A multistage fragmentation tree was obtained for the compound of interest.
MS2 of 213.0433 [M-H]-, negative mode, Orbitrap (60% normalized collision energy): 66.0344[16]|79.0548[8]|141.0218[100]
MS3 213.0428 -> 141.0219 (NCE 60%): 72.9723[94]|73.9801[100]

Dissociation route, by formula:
C9H10ClN2O2- -(C3H4O2)-> C6H6ClN2-
formula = C9H11ClN2O2
smiles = CC(C(=O)O)n1cc(Cl)c(C2CC2)n1
